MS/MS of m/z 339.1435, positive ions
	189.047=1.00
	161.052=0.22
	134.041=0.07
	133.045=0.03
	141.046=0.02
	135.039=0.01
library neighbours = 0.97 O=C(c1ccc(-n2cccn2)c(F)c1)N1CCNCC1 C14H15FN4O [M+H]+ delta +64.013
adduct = [M+H]+
formula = C16H17F3N4O
rdbe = 9
smiles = O=C(c1ccc(-n2cccn2)c(F)c1)N1CCN(CC(F)F)CC1
name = 1-(2,2-difluoroethyl)-4-[3-fluoro-4-(1H-pyrazol-1-yl)benzoyl]piperazine
instrument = Bruker timsTOF Pro 2
collision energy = 40 eV
ccs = 180.8
